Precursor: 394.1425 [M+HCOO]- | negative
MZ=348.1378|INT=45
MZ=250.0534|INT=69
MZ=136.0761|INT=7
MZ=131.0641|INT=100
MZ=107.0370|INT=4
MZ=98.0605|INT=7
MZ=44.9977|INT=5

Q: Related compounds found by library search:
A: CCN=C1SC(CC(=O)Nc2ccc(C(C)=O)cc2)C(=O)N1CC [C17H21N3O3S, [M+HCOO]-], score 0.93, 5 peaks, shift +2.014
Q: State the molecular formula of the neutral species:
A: C17H23N3O3S
Q: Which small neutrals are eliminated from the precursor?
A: CH2O2 (formic acid from the adduct) to 348.1378
Q: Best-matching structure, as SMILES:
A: CCN=C1SC(C(=O)Nc2cccc(OCC)c2)CC(=O)N1CC
Q: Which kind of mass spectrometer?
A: Orbitrap ID-X
Q: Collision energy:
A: NCE 15/20/60 merged
